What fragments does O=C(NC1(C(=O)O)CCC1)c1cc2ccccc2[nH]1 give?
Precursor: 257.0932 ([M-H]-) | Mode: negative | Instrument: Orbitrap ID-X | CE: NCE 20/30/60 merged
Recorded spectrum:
abundant (over 30%)	116.0501 [C8H6N-] 185.0715 [C11H9N2O-] 213.1028 [C13H13N2O-] 257.0927 [C14H13N2O3-]
less abundant (5 to 30%)	41.9981 [CNO-] 159.0558 [C9H7N2O-]
